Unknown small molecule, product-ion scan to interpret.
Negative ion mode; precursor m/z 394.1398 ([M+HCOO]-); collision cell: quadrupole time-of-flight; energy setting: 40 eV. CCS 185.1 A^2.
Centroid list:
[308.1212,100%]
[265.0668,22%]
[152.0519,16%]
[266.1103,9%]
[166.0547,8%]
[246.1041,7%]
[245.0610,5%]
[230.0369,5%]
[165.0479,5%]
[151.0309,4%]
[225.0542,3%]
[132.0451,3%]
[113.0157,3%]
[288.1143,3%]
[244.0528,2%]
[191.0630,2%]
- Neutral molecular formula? C15H19F4N3O2
- Canonical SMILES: CC(=O)Nc1ccc(F)c(NCC(=O)N(CC(F)(F)F)C(C)C)c1
